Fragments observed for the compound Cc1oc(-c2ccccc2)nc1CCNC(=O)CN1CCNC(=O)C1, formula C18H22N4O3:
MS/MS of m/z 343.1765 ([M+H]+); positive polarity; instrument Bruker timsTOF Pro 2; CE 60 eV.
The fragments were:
big peaks (>30%): 85.076
mid-size peaks (5-30%): 70.065 83.049 104.049 105.034 113.071 174.092 186.092
small peaks (<5%): 77.039 144.081
CCS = 182.8
